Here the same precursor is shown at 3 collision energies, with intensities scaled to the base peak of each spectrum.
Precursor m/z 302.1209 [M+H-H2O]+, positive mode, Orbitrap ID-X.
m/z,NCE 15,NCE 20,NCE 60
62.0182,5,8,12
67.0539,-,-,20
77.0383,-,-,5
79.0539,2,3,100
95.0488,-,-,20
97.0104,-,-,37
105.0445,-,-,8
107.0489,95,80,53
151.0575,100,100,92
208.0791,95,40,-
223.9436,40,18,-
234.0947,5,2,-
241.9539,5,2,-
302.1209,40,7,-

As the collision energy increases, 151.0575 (C9H11S+) gives way to 79.0539 (C6H7+) as the dominant ion.
What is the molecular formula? C17H21NO3S. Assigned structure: c1(C2(C(=O)NCCC(O)c3ccco3)CCCC2)cccs1.
